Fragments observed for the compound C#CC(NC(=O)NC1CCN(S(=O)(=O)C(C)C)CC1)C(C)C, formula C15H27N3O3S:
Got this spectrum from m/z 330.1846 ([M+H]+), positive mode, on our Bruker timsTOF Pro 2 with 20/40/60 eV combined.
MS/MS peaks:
high (> 30 %): 207.1170; 84.0808; 98.0970; 190.0903; 148.0432
mid (5–30 %): 127.0871; 82.0657; 81.0699; 330.1842; 79.0542; 130.0325; 112.0219; 209.1135; 100.0218
low (≤ 5 %): 129.0485; 135.0446
Collision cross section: 173.4
